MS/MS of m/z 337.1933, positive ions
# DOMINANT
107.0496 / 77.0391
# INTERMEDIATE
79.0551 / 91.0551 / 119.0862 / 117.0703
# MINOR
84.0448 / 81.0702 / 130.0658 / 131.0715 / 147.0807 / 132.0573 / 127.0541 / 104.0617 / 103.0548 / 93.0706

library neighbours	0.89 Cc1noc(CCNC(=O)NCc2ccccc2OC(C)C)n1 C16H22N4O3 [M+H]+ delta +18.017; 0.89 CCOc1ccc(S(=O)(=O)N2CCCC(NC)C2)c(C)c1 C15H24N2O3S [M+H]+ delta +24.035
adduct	[M+H]+
formula	C18H25FN2O3
smiles	CC1CN(C(=O)NCC2(CF)CCOCC2)Cc2ccccc2O1
name	N-{[4-(fluoromethyl)oxan-4-yl]methyl}-2-methyl-2,3,4,5-tetrahydro-1,4-benzoxazepine-4-carboxamide
instrument	Bruker timsTOF Pro 2
collision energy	60 eV
